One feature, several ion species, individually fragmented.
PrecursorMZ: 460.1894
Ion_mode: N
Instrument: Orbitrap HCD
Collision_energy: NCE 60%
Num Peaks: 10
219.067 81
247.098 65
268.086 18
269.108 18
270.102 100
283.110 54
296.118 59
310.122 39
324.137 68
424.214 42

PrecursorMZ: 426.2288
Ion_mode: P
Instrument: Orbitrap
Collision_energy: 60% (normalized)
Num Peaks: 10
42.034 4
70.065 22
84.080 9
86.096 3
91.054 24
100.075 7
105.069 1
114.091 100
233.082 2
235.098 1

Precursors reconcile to 425.2200 from 460.1894 as [M+Cl]-; 425.2215 from 426.2288 as [M+H]+.
Q: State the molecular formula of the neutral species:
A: C26H27N5O
Q: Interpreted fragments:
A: from the [M+H]+ precursor, 114.091 C6H12NO+, 100.075 C5H10NO+, 91.054 C7H7+, 84.080 C5H10N+, 70.065 C4H8N+
Q: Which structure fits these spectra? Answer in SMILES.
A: Cc1c(Cc2ccccc2)c(NCCN2CCOCC2)n2c(nc3ccccc32)c1C#N
Q: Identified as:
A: 2-benzyl-3-methyl-1-{[2-(morpholin-4-yl)ethyl]amino}pyrido[1,2-a]benzimidazole-4-carbonitrile
